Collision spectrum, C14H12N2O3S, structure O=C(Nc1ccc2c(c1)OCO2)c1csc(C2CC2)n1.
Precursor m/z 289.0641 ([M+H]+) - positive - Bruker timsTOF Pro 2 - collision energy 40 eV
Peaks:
strong (>30%): 152.0174 [C7H6NOS+]
medium (5-30%): 271.0542 [C14H11N2O2S+] 124.0224 [C6H6NS+] 97.0112
weak (<5%): 204.0120 170.0277 121.0297 [C7H5O2+] 80.0500 [C5H6N+]
